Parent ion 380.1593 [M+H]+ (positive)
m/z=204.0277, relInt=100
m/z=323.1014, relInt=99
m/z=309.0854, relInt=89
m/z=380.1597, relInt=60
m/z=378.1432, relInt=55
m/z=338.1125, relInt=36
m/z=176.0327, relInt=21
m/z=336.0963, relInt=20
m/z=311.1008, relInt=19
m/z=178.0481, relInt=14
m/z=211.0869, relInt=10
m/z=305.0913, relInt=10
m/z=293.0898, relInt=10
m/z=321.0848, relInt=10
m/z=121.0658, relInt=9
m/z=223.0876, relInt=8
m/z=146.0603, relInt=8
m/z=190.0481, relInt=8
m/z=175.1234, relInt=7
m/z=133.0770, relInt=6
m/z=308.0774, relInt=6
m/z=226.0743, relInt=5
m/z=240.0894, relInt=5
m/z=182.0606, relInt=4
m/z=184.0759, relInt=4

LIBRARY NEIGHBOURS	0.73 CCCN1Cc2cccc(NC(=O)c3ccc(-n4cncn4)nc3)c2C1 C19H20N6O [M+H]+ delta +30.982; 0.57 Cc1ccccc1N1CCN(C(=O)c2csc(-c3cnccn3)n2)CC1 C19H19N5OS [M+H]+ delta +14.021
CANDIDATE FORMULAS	C19H20F3N3O2 (+3.3 ppm), C17H31ClNO2PS (+4.9 ppm), C12H26FNO11 (+8.0 ppm), C11H28Cl2FN7S (+8.5 ppm); 95 CHNOPSFCl formulas within 10 ppm
FORMULA	C19H20F3N3O2
FRAGMENTS	338.1125 C16H15F3N3O2+, 336.0963 C16H13F3N3O2+, 323.1014 C16H14F3N2O2+, 311.1008 C15H14F3N2O2+, 309.0854 C15H12F3N2O2+, 204.0277 C8H5F3NO2+, 178.0481 C7H7F3NO+, 176.0327 C7H5F3NO+
NEUTRAL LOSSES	C3H6 (propene) to 338.1125
NAME	N-(2-propyl-2,3-dihydro-1H-isoindol-4-yl)-2-(2,2,2-trifluoroethoxy)pyridine-4-carboxamide
SMILES	c1ccc2c(c1NC(=O)c1ccnc(OCC(F)(F)F)c1)CN(CCC)C2
INSTRUMENT	Bruker timsTOF Pro 2
COLLISION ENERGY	40 eV
CCS	198.3
